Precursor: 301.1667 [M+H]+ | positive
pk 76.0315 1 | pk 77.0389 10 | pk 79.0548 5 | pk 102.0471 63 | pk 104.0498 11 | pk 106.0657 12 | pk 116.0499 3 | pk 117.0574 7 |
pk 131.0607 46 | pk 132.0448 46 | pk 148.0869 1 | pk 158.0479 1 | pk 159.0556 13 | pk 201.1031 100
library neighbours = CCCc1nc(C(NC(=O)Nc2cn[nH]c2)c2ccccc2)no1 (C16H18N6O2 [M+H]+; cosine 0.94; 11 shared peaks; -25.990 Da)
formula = C16H20N4O2
fragments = 201.1031 C12H13N2O+, 159.0556 C9H7N2O+, 132.0448 C8H6NO+, 131.0607 C8H7N2+, 106.0657 C7H8N+
rdbe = 9
smiles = CCCc1nc(C(NC(=O)NC2CC2)c2ccccc2)no1
instrument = Bruker timsTOF Pro 2
collision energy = stepped 20/40/60 eV
ccs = 260.6
